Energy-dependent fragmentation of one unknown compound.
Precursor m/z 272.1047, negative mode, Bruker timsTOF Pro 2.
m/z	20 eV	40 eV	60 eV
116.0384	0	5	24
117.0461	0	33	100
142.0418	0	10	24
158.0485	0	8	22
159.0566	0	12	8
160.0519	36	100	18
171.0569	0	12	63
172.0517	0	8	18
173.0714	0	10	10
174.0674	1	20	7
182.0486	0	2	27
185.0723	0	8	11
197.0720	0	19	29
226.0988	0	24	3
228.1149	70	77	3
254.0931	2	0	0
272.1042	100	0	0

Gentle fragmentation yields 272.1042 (C14H14N3O3-) as the main ion, while stronger fragmentation makes 117.0461 (C7H5N2-) the main ion.
{"adduct": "[M-H]-", "fragments": "228.1149 C13H14N3O-; 226.0988 C13H12N3O-; 197.0720 C12H9N2O-; 185.0723 C11H9N2O-; 182.0486 C11H6N2O-; 174.0674 C9H8N3O-; 173.0714 C10H9N2O-; 172.0517 C9H6N3O-", "formula": "C14H15N3O3", "smiles": "O=C(O)C1CCN(c2nc3ccccc3c(=O)[nH]2)CC1"}
